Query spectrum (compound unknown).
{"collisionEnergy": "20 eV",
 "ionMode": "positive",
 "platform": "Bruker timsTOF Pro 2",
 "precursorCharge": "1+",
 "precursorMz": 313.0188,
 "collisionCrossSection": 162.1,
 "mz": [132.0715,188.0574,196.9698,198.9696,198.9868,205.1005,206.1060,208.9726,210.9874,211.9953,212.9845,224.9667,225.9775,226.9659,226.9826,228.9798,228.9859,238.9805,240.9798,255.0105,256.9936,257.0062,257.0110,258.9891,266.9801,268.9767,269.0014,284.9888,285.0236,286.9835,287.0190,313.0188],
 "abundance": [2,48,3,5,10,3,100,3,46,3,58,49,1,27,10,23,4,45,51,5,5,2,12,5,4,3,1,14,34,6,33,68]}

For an [M+H]+ ion, the uncharged species has mass 313.0188 - 1.0073 = 312.0115 Da.
Elemental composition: C12H13BrN2O3, +1.8 ppm, RDBE 7.
Fragments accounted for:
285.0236 C11H14BrN2O2+, loss of carbon monoxide (CO)
284.9888 C10H10BrN2O3+, loss of ethylene (C2H4)
238.9805 C9H8BrN2O+, loss of C3H6O2 (methyl acetate or propionic acid)
226.9826 C8H8BrN2O+, loss of C4H6O2
224.9667 C8H6BrN2O+, loss of C4H8O2
210.9874 C8H8BrN2+, loss of C4H6O3
206.1060 C11H14N2O2+, loss of CBrO
198.9868 C7H8BrN2+, loss of C5H6O3
188.0574 C10H8N2O2+, loss of C2H6BrO
Structural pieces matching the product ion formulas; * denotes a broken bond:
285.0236 *CN(C(=O)COCC)c1ccc(Br)cc1N*
284.9888 *OCC(=O)N1CC(=O)Nc2cc(Br)ccc21
226.9826 *N1CC(=O)Nc2cc(Br)ccc21
224.9667 *N1CC(=O)Nc2cc(Br)ccc21
Structure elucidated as CCOCC(=O)N1CC(=O)Nc2cc(Br)ccc21; its formula is C12H13BrN2O3.
